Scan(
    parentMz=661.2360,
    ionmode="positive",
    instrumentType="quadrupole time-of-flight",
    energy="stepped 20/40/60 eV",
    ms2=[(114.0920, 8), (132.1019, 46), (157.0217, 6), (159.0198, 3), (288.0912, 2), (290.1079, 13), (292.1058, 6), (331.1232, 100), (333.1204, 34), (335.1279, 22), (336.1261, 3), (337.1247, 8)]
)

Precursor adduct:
[2M+H]+
What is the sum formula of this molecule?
C15H20ClFN2O3
What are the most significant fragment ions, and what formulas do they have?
157.0217 C8H7ClF+, 132.1019 C6H14NO2+, 114.0920 C6H12NO+
Identify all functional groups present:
alcohol, urea, benzene ring, morpholine, aryl fluoride, aryl chloride
SMILES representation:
CC1CN(C(=O)NC(C)c2c(F)cccc2Cl)CC(CO)O1
